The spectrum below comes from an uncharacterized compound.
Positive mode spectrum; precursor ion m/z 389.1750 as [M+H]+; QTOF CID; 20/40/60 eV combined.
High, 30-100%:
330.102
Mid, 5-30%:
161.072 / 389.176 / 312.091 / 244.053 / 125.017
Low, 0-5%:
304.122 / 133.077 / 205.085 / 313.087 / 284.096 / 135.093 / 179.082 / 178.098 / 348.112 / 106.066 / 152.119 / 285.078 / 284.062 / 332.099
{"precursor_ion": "C20H26ClN4O2+", "formula": "C20H25ClN4O2", "rdbe": "10", "smiles": "O=C(NC(C)C)c1cnn2c1CC(CNC(=O)Cc1cccc(Cl)c1)CC2"}
